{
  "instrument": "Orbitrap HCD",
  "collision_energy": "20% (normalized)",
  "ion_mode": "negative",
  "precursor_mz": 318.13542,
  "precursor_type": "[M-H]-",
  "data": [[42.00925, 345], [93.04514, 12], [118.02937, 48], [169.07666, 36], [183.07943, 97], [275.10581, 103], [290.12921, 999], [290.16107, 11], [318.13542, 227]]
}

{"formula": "C18H17N5O", "smiles": "c12ccc(C)c(C)c1[nH]cc2-c1nnnn1-c1ccc(OC)cc1"}
